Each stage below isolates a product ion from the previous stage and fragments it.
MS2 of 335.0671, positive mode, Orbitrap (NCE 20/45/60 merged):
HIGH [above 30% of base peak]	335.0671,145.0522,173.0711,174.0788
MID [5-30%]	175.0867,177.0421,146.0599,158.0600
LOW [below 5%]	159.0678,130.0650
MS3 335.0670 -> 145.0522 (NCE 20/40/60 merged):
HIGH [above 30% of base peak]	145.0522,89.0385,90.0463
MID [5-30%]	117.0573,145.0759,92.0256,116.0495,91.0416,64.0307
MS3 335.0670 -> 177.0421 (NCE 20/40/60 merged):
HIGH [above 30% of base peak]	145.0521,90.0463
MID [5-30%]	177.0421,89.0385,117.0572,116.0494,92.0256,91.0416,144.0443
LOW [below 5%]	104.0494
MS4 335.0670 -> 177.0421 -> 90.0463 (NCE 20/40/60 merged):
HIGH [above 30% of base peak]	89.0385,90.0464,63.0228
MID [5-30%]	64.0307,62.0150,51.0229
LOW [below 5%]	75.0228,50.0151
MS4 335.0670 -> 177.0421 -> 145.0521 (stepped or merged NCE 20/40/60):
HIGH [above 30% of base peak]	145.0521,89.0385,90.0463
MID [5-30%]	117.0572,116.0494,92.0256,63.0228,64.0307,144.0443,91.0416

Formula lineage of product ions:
C13H14F3N2O3S+ -(C4H7F3NO2S)-> C9H7NO+
{"adduct": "[M+H]+", "formula": "C13H13F3N2O3S", "smiles": "O=S(=O)(CCC(F)(F)F)NCc1cncc(-c2ccco2)c1"}
